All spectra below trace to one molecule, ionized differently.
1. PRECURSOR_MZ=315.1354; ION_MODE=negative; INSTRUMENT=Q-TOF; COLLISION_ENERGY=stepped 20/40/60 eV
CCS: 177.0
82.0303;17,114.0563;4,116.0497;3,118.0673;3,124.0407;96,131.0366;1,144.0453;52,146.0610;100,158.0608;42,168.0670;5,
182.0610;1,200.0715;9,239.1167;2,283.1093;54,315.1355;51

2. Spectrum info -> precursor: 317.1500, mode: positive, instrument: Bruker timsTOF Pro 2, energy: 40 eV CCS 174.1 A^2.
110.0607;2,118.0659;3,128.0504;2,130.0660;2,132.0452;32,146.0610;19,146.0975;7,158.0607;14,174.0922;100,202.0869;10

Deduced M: 316.1427 from 315.1354 as [M-H]-; 316.1427 from 317.1500 as [M+H]+.
formula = C17H20N2O4
fragments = from the [M-H]- precursor, 283.1093 C16H15N2O3-; 158.0608 C10H8NO-; 146.0610 C9H8NO-; 144.0453 C9H6NO-; 124.0407 C6H6NO2-
smiles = COC(=O)C1(NC(=O)CCC2Cc3ccccc3NC2=O)CC1
